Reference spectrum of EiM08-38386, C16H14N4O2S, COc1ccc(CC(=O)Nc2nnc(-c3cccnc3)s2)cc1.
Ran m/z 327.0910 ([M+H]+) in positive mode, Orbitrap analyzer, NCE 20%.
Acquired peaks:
121.0648, 5 / 179.0387, 20 / 191.1178, 4 / 327.0911, 100
